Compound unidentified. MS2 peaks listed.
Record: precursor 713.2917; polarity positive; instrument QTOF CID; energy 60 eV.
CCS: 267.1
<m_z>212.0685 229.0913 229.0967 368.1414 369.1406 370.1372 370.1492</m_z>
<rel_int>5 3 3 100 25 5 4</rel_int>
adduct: [2M+Na]+
formula: C18H23N3O2S
groups: amide; benzene ring; thiazole
smiles: Cc1cc(C)cc(C(=O)NCC(=O)NC(C)(C)c2nc(C)cs2)c1
name: 2-[(3,5-dimethylphenyl)formamido]-N-[2-(4-methyl-1,3-thiazol-2-yl)propan-2-yl]acetamide
